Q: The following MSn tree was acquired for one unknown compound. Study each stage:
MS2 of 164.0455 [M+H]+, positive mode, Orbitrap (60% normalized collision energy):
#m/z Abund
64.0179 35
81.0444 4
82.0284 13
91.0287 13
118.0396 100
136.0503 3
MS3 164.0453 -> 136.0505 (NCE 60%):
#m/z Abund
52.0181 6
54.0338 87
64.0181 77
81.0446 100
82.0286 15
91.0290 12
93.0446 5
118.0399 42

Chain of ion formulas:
C7H6N3O2+ -(CO)-> C6H6N3O+
Neutral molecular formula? C7H5N3O2
Structure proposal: O=C(O)c1ncnc2[nH]ccc12
Can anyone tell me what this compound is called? 7H-PYRROLO[2,3-D]PYRIMIDINE-4-CARBOXYLIC ACID
